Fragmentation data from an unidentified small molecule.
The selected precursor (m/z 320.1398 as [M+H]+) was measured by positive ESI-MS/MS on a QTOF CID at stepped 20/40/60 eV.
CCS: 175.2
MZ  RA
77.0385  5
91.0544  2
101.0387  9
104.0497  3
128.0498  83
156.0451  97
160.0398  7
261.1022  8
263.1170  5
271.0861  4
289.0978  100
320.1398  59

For [M+H]+ the neutral molecule weighs 320.1398 - 1.0073 = 319.1325.
10 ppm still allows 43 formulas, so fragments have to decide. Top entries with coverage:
C10H19FN7O2P +1.1 ppm, 98%
C19H17N3O2 +1.4 ppm, 99%
C14H18ClN7 +4.1 ppm, 95%
Fragment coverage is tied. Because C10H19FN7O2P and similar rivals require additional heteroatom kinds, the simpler C19H17N3O2 is chosen (+1.4 ppm; RDBE 13).
Fragments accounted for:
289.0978 C18H13N2O2+, loss of methylamine (CH5N)
271.0861 C18H11N2O+, loss of CH7NO
263.1170 C17H15N2O+, loss of C2H3NO
261.1022 C17H13N2O+, loss of C2H5NO
160.0398 C9H6NO2+, loss of C10H12N2
156.0451 C10H6NO+, loss of C9H12N2O
128.0498 C9H6N+, loss of C10H12N2O2
101.0387 C8H5+, loss of C11H13N3O2
77.0385 C6H5+, loss of C13H13N3O2; phenyl
Substructure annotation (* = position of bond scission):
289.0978 *C(=O)c1cccc(NC(=O)c2ccc3ncccc3c2)c1C
263.1170 *c1cccc(NC(=O)c2ccc3ncccc3c2)c1C
261.1022 *c1cccc(NC(=O)c2ccc3ncccc3c2)c1C
160.0398 *C(=O)Nc1cccc(C(*)=O)c1C
Our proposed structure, CNC(=O)c1cccc(NC(=O)c2ccc3ncccc3c2)c1C, matches the formula C19H17N3O2.
